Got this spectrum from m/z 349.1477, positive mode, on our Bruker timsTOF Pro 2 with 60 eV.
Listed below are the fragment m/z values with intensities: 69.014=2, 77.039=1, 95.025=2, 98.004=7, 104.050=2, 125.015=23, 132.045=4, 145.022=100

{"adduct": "[M+H]+", "formula": "C17H18F2N4O2", "fragments": "145.022 C5H3F2N2O+", "smiles": "CC(C)Cn1ncc(C(=O)NCc2nc3ccccc3o2)c1C(F)F"}
